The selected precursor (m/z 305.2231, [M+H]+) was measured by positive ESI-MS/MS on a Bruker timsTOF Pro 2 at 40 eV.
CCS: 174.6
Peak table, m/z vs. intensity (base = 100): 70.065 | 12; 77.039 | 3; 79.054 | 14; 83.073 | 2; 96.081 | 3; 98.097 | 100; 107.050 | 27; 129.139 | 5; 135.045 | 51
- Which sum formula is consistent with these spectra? C18H28N2O2
- Write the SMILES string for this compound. C1CC(N(C)C(=O)Cc2ccccc2OC(C)C)CCN1C
